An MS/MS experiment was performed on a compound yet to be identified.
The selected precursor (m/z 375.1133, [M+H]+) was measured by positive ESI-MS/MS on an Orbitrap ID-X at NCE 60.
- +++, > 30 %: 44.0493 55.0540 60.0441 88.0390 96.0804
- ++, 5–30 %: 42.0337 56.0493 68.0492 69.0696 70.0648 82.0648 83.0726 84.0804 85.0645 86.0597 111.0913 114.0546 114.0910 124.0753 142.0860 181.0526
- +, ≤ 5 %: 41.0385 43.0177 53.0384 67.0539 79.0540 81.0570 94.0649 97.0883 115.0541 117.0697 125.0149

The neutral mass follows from [M+H]+ as 375.1133 - 1.0073 = 374.1060 Da.
Formula: C16H23ClN2O4S, -1.8 ppm, RDBE 6 (one of 68 candidates at 5 ppm).
Assign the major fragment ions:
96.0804 C6H10N+, loss of C10H14ClNO4S
88.0390 C3H6NO2+, loss of C13H18ClNO2S
60.0441 C2H6NO+, loss of C14H18ClNO3S
55.0540 C4H7+, loss of C12H17ClN2O4S
44.0493 C2H6N+, loss of C14H18ClNO4S
Formula C16H23ClN2O4S - structure CC(C)c1ccc(Cl)c(S(=O)(=O)NC2CCN(CC(=O)O)CC2)c1.
